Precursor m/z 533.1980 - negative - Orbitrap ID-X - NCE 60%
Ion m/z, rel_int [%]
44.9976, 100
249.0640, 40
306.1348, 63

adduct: [M+HCOO]-
neutral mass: 488.1994
formula: C26H28N6O2S
precursor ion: C27H29N6O4S-
smiles: CCCCOc1ccc(-c2cc3c4nnc(CCC(=O)NCCc5cccs5)n4ccn3n2)cc1
